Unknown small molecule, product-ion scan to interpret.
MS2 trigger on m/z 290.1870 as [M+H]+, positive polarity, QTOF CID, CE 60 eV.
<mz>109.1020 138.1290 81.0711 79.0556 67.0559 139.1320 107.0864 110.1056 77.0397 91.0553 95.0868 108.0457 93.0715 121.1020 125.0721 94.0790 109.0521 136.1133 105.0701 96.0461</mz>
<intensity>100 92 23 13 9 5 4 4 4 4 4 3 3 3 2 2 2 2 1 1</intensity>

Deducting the [M+H]+ adduct from the precursor gives 290.1870 - 1.0073 = 289.1797 Da.
formula_candidates=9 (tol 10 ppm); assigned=C16H23N3O2; error=+2.4 ppm; rdbe=7
Breaking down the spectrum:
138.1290 C9H16N+, loss of C7H8N2O2
109.1020 C8H13+, loss of C8H11N3O2
107.0864 C8H11+, loss of C8H13N3O2
95.0868 C7H11+, loss of C9H13N3O2
91.0553 C7H7+, loss of C9H17N3O2
81.0711 C6H9+, loss of C10H15N3O2
79.0556 C6H7+, loss of C10H17N3O2
77.0397 C6H5+, loss of C10H19N3O2
67.0559 C5H7+, loss of C11H17N3O2
Candidate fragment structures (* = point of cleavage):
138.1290 *C1NCCC2CCCCC21
109.1020 *CCC1CCCCC1*
107.0864 *CCC1CCCCC1*
95.0868 *CC1CCCCC1*
Taken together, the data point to O=C(NCc1cncc(O)c1)C1NCCC2CCCCC21 (C16H23N3O2).
